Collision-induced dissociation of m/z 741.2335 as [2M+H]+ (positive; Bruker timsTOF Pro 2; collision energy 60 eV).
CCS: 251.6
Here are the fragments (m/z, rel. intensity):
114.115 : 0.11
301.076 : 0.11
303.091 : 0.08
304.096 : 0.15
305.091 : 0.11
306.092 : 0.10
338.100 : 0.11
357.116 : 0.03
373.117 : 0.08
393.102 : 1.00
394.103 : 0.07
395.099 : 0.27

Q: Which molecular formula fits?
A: C17H23ClN2O3S
Q: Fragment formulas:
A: 114.115 C6H14N2+
Q: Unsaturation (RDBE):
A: 7
Q: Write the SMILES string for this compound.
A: Cc1cccc(Cl)c1S(=O)(=O)N1CCN(C(=O)C2CC2)CC1(C)C
